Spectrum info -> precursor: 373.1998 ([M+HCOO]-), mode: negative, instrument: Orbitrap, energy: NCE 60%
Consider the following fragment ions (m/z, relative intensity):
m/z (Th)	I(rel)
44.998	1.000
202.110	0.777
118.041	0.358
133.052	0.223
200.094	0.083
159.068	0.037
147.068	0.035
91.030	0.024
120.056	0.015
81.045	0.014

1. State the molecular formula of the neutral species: C17H24N6O
2. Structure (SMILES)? CC1CCCC1NC(=O)N1CCC(Nc2ccc3nccn3n2)C1
